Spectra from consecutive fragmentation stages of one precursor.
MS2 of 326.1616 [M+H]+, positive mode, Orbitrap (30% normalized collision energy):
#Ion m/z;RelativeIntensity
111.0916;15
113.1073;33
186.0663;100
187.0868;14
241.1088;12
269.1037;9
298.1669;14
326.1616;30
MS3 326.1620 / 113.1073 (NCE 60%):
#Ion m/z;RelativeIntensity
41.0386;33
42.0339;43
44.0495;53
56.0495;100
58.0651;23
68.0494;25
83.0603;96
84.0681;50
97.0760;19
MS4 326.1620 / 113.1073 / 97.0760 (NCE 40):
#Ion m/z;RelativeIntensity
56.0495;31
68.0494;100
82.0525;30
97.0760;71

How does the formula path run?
C17H20N5O2+, minus C11H7N3O2 gives C6H13N2+, minus CH4 gives C5H9N2+
Question: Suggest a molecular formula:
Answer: C17H19N5O2
Question: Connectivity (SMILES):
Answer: Cc1ccc(-n2cnnc2)c(C(=O)N2CCN(C3CC3)C(=O)C2)c1
Question: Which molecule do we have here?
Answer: 1-cyclopropyl-4-[5-methyl-2-(4H-1,2,4-triazol-4-yl)benzoyl]piperazin-2-one
